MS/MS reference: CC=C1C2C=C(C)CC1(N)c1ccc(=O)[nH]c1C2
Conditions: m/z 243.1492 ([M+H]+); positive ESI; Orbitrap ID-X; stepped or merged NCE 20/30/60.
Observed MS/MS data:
184.0756;10 [C12H10NO+] 196.0754;20 [C13H10NO+] 197.0834;16 [C13H11NO+] 198.0913;13 [C13H12NO+] 210.0912;11 [C14H12NO+] 211.0991;12 [C14H13NO+] 226.1226;100 [C15H16NO+] 243.1492;13 [C15H19N2O+]
